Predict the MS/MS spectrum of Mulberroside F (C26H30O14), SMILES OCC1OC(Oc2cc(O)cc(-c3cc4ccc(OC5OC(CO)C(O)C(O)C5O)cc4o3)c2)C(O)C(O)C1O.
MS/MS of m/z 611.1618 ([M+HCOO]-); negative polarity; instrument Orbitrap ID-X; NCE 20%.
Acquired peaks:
- dominant (> 30 %): 241.0499 [C14H9O4-] / 403.1013
